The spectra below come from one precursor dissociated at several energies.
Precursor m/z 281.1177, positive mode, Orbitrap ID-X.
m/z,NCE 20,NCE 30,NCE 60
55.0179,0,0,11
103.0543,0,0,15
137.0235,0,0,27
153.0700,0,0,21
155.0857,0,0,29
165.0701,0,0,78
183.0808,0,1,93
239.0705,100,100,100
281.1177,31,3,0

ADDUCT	[M+H]+
FORMULA	C18H16O3
CLASS	Isoflavonoids / Isoflav-2-enes
NAME	ipriflavone
SMILES	CC(C)Oc1ccc2c(=O)c(-c3ccccc3)coc2c1
